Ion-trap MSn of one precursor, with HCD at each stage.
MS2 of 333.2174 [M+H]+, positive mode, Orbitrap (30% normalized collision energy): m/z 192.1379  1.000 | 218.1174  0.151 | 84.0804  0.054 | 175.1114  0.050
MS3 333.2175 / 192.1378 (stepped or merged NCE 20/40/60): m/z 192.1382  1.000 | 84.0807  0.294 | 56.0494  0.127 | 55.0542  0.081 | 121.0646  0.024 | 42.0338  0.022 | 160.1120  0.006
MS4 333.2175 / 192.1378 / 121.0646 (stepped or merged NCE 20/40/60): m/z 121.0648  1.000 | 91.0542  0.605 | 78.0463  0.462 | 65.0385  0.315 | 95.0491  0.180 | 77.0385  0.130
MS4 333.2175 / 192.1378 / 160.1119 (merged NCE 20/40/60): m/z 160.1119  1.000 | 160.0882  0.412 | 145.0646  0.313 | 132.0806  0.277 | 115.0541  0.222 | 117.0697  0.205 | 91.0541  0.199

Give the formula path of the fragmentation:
C19H29N2O3+, minus C7H11NO2 gives C12H18NO+, minus C4H9N gives C8H9O+
C19H29N2O3+, minus C7H11NO2 gives C12H18NO+, minus CH4O gives C11H14N+
formula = C19H28N2O3
smiles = COc1cccc(C2CCN(C(=O)NC3CCC(O)CC3)CC2)c1
